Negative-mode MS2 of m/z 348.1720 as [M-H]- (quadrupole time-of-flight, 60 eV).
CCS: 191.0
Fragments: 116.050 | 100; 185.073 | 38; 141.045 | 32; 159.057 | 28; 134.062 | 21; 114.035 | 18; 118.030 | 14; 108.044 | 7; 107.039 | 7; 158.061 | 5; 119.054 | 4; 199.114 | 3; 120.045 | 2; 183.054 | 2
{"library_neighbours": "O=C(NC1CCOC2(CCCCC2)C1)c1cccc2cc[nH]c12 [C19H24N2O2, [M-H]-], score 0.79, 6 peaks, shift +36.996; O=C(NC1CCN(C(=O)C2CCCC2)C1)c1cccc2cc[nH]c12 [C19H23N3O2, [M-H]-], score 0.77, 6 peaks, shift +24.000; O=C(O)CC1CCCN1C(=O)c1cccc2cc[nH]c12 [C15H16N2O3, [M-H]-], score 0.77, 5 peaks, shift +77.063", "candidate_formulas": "C21H23N3O2 (+0.7 ppm), C18H24FN3O3 (-2.6 ppm), C14H20FN9O (+5.1 ppm), C11H26F3N5O2S (+9.6 ppm); 39 CHNOPSFCl formulas within 10 ppm", "formula": "C21H23N3O2", "groups": "amide, methoxy, aniline nitrogen, benzene ring, indole, piperidine", "name": "N-[1-(2-methoxyphenyl)piperidin-4-yl]-1H-indole-7-carboxamide", "smiles": "O(C)c1ccccc1N1CCC(NC(=O)c2cccc3cc[nH]c23)CC1"}
